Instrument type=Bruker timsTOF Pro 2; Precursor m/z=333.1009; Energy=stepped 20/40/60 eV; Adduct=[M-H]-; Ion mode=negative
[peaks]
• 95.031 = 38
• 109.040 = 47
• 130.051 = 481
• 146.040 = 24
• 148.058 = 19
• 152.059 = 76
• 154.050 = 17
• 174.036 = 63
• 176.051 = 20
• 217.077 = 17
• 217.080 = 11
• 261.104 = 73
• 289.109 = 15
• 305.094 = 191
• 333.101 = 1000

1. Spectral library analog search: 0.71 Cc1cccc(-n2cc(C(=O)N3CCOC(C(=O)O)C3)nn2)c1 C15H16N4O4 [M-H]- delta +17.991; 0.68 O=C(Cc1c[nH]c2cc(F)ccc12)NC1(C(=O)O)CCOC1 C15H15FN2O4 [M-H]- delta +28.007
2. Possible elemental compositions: C15H15FN4O4 (+1.3 ppm), C11H14N10OS (+2.7 ppm), C18H14N4O3 (+4.7 ppm), C9H24Cl2N6OS (-8.3 ppm); 78 CHNOPSFCl formulas within 10 ppm
3. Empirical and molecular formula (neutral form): C15H15FN4O4
4. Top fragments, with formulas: 130.051 C5H8NO3-; 95.031 C6H4F-
5. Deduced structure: O=C(O)C1CN(C(=O)c2cn(Cc3cccc(F)c3)nn2)CCO1
